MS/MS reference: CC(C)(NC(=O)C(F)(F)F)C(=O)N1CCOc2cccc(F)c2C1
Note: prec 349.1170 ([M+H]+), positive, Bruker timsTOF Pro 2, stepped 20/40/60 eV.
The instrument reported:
strong, 30-100%: 154.0479, 168.0823, 225.0853 | medium, 5-30%: 114.0168, 168.0272 | weak, 0-5%: 68.9954, 72.0452, 112.0764, 123.0610, 151.0559
